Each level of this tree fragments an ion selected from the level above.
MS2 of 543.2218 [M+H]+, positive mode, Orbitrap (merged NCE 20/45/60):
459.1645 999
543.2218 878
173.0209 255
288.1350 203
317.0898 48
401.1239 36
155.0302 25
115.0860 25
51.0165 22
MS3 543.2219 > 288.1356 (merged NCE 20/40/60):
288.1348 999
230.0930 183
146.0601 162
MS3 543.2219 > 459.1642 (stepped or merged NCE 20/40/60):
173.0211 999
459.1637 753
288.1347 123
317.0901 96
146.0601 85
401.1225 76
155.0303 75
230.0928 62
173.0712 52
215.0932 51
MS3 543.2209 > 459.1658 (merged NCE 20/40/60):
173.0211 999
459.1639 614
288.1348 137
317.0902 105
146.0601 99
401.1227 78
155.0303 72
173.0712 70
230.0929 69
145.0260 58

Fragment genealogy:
C28H30F3N4O4+ -(C5H8O)-> C23H22F3N4O3+
C28H30F3N4O4+ -(C5H8O)-> C23H22F3N4O3+
{"formula": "C28H29F3N4O4", "smiles": "Cc1ncc(NC(=O)c2cccc(C(F)(F)F)c2)cc1-c1cnc(OC2CCOCC2)c(N2CCOCC2)c1"}
